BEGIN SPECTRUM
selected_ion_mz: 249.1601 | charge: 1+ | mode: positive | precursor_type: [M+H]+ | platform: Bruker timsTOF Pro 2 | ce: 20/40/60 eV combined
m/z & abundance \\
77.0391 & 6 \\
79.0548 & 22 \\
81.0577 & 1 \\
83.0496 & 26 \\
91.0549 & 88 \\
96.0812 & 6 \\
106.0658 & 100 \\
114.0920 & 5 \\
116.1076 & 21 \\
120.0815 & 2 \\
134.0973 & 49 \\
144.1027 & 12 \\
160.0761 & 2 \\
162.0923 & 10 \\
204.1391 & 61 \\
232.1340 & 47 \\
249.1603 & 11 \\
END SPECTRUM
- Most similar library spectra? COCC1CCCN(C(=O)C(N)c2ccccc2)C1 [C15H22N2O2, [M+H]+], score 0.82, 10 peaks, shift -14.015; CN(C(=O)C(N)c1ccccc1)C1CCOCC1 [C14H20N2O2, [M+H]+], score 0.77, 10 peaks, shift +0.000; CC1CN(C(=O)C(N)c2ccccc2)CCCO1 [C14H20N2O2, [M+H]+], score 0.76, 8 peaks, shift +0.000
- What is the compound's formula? C14H20N2O2
- Fragment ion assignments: 232.1340 C14H18NO2+, 204.1391 C13H18NO+, 134.0973 C9H12N+, 116.1076 C6H14NO+, 106.0658 C7H8N+, 91.0549 C7H7+, 83.0496 C5H7O+, 79.0548 C6H7+
- Which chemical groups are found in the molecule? amide, primary amine, benzene ring
- Best-matching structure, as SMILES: CN(CC1CCOC1)C(=O)C(N)c1ccccc1
